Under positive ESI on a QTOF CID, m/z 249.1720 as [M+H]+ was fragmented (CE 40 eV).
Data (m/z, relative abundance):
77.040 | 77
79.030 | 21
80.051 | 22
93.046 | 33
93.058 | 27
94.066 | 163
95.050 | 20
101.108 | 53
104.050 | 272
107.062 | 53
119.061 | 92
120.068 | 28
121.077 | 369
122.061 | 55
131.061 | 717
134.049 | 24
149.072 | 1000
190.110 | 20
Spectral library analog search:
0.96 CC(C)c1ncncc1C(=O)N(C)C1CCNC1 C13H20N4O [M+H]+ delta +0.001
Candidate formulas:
C11H25N2O2P (-2.6 ppm), C13H20N4O (+4.1 ppm), C13H28S2 (+6.0 ppm); 7 CHNOPSFCl formulas within 10 ppm
Best-fit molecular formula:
C13H20N4O
Note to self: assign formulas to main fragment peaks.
149.072 C8H9N2O+, 131.061 C8H7N2+, 121.077 C7H9N2+, 119.061 C7H7N2+, 107.062 C6H7N2+, 104.050 C7H6N+, 101.108 C5H13N2+, 94.066 C6H8N+
Give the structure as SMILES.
CC(C)c1ncncc1C(=O)N1CCCNCC1
